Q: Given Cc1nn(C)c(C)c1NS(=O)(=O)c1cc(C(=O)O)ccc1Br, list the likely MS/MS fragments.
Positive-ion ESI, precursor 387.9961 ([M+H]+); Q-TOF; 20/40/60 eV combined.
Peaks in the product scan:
Big peaks:
84.069, 124.087 [C6H10N3+], 125.095, 387.997 [C13H15BrN3O4S+]
Mid-size peaks:
83.060, 107.061 [C6H7N2+], 110.072 [C5H8N3+]
CCS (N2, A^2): 175.9
